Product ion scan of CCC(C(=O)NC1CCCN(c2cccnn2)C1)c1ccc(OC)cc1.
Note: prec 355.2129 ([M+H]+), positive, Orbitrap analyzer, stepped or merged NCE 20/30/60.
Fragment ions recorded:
data <- data.frame(mz = c(108.055, 121.065, 134.071, 149.096, 162.103, 179.129, 355.213),
  y = c(0.126, 0.794, 0.100, 0.299, 0.378, 1.000, 0.274),
  ion = c("C5H6N3+", "C8H9O+", "C7H8N3+", "C10H13O+", "C9H12N3+", "C9H15N4+", "C20H27N4O2+"))
